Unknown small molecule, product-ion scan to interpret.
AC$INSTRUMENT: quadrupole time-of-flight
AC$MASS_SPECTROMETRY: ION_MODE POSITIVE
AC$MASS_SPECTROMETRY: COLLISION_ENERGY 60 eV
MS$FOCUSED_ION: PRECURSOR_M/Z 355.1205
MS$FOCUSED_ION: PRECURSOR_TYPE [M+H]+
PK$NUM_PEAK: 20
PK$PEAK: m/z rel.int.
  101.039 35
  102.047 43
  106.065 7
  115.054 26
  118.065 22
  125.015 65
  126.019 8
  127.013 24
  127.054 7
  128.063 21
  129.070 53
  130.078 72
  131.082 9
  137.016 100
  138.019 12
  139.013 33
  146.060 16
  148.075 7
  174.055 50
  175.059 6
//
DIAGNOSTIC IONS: 125.015 = chlorobenzyl
FORMULA: C20H19ClN2O2
GROUPS: amide, lactam, benzene ring, aryl chloride
SMILES: O=C1CCc2cc(C(=O)NC3(c4ccc(Cl)cc4)CCC3)ccc2N1
NAME: N-[1-(4-chlorophenyl)cyclobutyl]-2-oxo-1,2,3,4-tetrahydroquinoline-6-carboxamide
